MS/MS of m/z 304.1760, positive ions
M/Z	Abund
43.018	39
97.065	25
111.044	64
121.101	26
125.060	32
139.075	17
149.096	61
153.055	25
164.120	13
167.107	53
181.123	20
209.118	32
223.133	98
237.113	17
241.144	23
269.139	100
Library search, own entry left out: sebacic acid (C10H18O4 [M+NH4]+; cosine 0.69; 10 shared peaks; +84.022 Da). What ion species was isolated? [M+NH4]+. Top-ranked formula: C14H22O6. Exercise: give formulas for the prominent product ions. 269.139 C14H21O5+, 223.133 C13H19O3+, 111.044 C6H7O2+. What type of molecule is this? Fatty Acyls / Fatty alcohols. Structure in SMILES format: C(C)(CC)(C(=O)CC1C(=O)OC(C)(O)C1C)C(=O)OC. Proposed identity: methyl 2-ethyl-4-[(3R,4R,5S)-5-hydroxy-4,5-dimethyl-2-oxooxolan-3-yl]-2-methyl-3-oxobutanoate. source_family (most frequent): Pleosporaceae. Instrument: Orbitrap ID-X, MSn scans merged into one pseudo-MS2. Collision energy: merged NCE 15/20/40/60.
